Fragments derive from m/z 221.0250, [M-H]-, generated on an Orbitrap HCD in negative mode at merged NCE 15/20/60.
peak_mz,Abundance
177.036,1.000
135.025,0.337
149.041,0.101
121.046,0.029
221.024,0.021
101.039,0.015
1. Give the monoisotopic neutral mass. 222.0328
2. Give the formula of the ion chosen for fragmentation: C11H6FO4-
3. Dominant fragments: 177.036 C10H6FO2-, 149.041 C9H6FO-, 135.025 C8H4FO-
4. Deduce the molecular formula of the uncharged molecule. C11H7FO4
5. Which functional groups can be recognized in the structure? carboxylic acid, benzene ring, aryl fluoride
6. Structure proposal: Cc1c(C(=O)O)c(=O)oc2cc(F)ccc12
7. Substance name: 7-fluoro-4-methyl-2-oxo-2H-chromene-3-carboxylic acid
